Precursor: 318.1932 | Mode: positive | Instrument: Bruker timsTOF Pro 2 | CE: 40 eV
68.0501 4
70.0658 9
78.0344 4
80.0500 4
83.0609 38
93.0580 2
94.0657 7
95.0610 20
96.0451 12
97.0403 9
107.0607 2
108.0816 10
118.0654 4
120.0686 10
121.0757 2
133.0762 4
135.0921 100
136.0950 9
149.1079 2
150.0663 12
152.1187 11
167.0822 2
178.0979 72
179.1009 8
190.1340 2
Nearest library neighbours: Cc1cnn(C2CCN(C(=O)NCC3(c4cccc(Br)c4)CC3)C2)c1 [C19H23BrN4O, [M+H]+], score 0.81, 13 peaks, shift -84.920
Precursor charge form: [M+H]+
Formula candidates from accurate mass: C16H23N5O2 (+2.4 ppm), C11H24ClN9 (+5.1 ppm), C11H23F4N5O (+6.5 ppm), C15H27NO6 (+6.6 ppm), C13H27N5O2S (-8.3 ppm); 15 CHNOPSFCl formulas within 10 ppm
Which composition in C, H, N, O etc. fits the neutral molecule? C16H23N5O2
What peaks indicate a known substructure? 70.0658 = pyrrolinium (proline/pyrrolidine immonium)
Structure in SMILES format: Cc1cnn(C2CCN(C(=O)Nc3c(C)noc3C(C)C)C2)c1
Q: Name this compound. 3-(4-methyl-1H-pyrazol-1-yl)-N-[3-methyl-5-(propan-2-yl)-1,2-oxazol-4-yl]pyrrolidine-1-carboxamide
